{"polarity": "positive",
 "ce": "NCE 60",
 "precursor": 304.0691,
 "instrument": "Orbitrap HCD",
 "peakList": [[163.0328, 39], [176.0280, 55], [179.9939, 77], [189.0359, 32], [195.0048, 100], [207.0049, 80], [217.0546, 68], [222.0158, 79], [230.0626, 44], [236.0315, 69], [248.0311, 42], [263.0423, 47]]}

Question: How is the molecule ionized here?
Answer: [M+H]+
Question: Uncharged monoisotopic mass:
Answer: 303.0612
Question: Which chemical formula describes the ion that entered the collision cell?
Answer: C13H14N5S2+
Question: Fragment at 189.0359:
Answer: C9H7N3S+
Question: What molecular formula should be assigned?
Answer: C13H13N5S2
Question: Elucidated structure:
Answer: CNc1nc(-c2cccc(-c3csc(NC)n3)n2)cs1
